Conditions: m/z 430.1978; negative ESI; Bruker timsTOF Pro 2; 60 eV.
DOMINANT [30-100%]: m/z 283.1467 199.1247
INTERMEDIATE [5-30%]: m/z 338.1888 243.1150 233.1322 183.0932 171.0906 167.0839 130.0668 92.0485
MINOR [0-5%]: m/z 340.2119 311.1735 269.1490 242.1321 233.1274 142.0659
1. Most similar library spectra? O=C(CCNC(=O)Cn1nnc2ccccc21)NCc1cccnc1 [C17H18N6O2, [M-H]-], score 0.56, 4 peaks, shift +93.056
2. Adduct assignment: [M+HCOO]-
3. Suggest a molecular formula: C21H27N3O4
4. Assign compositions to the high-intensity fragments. 283.1467 C17H19N2O2-, 243.1150 C14H15N2O2-, 199.1247 C13H15N2-, 183.0932 C12H11N2-, 167.0839 C8H11N2O2-
5. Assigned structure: Cc1nn(-c2ccc(C(=O)NC(C)C3CCOC3)cc2)c(C)c1CCC(=O)O
6. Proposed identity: 3-[3,5-dimethyl-1-(4-{[1-(oxolan-3-yl)ethyl]carbamoyl}phenyl)-1H-pyrazol-4-yl]propanoic acid
